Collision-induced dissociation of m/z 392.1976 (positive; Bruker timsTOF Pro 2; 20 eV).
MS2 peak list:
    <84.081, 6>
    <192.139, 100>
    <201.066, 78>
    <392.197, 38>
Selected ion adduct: [M+H]+
How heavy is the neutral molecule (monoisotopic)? 391.1896
Best-fit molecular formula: C23H25N3O3
Fragment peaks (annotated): 201.066 C11H9N2O2+; 192.139 C12H18NO+; 84.081 C5H10N+
Single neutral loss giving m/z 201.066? C12H17NO
Structural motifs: amide, benzene ring, piperidine, pyrimidine
Can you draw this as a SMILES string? Cc1ccc(OC2CCN(C(=O)CCc3nc4ccccc4c(=O)[nH]3)CC2)cc1
